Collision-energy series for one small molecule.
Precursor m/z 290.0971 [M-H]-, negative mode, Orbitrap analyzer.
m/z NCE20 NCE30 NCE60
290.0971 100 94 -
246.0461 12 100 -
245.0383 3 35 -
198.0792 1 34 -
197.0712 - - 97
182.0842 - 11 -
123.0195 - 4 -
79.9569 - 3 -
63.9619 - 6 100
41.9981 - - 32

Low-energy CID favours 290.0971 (C14H16N3O2S-), whereas high-energy CID favours 63.9619 (O2S-).
fragments: 246.0461 C12H10N2O2S-; 245.0383 C12H9N2O2S-; 182.0842 C12H10N2-; 63.9619 O2S-
formula: C14H17N3O2S
smiles: CN(C)S(=O)(=O)c1ccc(NCc2ccccc2)nc1
